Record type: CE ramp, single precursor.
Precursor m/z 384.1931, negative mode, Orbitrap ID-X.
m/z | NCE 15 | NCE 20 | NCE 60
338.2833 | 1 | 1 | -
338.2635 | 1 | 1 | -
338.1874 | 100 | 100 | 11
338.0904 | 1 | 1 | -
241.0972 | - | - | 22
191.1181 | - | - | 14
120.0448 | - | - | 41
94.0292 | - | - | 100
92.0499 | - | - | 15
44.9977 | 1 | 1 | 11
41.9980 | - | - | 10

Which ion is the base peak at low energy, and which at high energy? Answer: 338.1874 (C20H24N3O2-) and 94.0292 (C5H4NO-), respectively.
ADDUCT	[M+HCOO]-
FORMULA	C20H25N3O2
SMILES	c1(CC)ccc(NC(=O)c2ccc(=O)n(CCN3CCCC3)c2)cc1
NAME	N-(4-ETHYLPHENYL)-6-OXO-1-[2-(PYRROLIDIN-1-YL)ETHYL]-1,6-DIHYDROPYRIDINE-3-CARBOXAMIDE
